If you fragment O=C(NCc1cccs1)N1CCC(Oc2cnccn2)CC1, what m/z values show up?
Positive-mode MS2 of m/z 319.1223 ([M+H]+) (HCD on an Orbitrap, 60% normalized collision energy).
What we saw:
mz[42.034]=5 = C2H4N+
mz[55.054]=32 = C4H7+
mz[56.049]=29 = C3H6N+
mz[67.054]=30 = C5H7+
mz[84.080]=45 = C5H10N+
mz[97.010]=100 = C5H5S+
mz[110.060]=23 = C6H8NO+
